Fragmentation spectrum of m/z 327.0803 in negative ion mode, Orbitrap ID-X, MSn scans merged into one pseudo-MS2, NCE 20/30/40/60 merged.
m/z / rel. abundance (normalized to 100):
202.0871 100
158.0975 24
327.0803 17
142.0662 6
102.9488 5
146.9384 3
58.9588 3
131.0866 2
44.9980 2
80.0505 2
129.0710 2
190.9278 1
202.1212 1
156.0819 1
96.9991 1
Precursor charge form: [M-H]-
Candidate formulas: C17H16N2O3S (-1.8 ppm), C17H13F5O (-3.3 ppm), C10H22ClN4O2PS (-4.2 ppm); 42 CHNOPSFCl formulas within 5 ppm
What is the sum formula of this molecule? C17H16N2O3S
Elucidated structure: c1cccc2c1C(=O)OC21CCN(C(=O)Nc2cccs2)CC1
